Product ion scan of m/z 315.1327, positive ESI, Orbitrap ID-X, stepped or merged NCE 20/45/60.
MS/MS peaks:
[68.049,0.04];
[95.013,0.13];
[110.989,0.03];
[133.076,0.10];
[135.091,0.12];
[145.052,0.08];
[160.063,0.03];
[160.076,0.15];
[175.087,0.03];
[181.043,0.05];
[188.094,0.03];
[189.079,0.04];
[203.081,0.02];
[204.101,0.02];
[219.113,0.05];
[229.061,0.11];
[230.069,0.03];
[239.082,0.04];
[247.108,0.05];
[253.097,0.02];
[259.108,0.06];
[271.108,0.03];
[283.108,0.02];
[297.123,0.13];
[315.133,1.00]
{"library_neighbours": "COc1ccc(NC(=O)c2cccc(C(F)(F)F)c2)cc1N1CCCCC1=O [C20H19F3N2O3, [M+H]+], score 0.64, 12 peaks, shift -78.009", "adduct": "[M+H]+", "formula": "C17H18N2O4", "fragments": "297.123 C17H17N2O3+; 259.108 C14H15N2O3+; 229.061 C12H9N2O3+; 160.076 C10H10NO+; 145.052 C9H7NO+; 135.091 C8H11N2+; 133.076 C8H9N2+; 95.013 C5H3O2+", "neutral_losses": "H2O (water) to 297.123", "smiles": "COc1ccc(NC(=O)c2ccco2)cc1N1CCCCC1=O"}
